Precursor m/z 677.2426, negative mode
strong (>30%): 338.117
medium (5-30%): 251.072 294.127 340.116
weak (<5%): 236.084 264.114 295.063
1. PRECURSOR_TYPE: [2M-H]-
2. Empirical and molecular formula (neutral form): C17H22ClNO4
3. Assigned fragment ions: 338.117 C17H21ClNO4-; 294.127 C16H21ClNO2-
4. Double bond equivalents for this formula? 7
5. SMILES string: CC(C)C(NC(=O)C1CC(C)C(C(=O)O)O1)c1ccc(Cl)cc1
6. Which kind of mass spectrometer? Bruker timsTOF Pro 2
7. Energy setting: 60 eV
8. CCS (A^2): 256.6
